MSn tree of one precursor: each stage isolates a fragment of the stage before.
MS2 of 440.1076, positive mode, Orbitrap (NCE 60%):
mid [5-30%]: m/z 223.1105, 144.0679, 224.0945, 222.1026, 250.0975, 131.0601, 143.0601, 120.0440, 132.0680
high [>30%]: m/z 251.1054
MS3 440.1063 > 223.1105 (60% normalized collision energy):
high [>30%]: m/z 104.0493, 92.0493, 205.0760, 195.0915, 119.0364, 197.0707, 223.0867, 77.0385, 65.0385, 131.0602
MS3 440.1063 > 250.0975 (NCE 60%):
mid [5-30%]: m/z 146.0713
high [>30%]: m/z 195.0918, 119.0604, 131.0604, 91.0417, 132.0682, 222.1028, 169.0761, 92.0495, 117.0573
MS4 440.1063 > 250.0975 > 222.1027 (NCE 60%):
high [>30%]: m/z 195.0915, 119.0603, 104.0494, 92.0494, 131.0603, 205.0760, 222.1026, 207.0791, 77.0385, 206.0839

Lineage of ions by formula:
C22H19FN3O4S+ -(C7H7FO3S)-> C15H12N3O+ -(CO)-> C14H12N3+
So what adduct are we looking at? [M+H]+. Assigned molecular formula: C22H18FN3O4S. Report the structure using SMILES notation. COc1ccc(S(=O)(=O)Nc2ccc(-n3c(C)nc4ccccc4c3=O)cc2)cc1F.
